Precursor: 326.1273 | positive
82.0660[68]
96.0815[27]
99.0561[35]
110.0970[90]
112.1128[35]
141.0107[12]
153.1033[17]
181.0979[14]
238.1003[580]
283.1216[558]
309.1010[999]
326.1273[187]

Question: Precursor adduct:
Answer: [M+H]+
Question: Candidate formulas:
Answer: C12H23NO7S (+1.5 ppm), C15H20ClN3O3 (+2.2 ppm), C10H21Cl2N7O (+4.8 ppm), C15H23Cl2F2N (+7.6 ppm); 46 CHNOPSFCl formulas within 10 ppm
Question: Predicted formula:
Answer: C15H20ClN3O3
Question: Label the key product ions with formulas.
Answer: 309.1010 C15H18ClN2O3+, 283.1216 C14H20ClN2O2+, 238.1003 C13H17ClNO+
Question: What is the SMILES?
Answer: NC(=O)NC(=O)CN1CCCC(COc2ccccc2Cl)C1
Question: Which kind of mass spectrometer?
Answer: Bruker timsTOF Pro 2
Question: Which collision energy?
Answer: stepped 20/40/60 eV
Question: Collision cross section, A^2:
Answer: 177.7
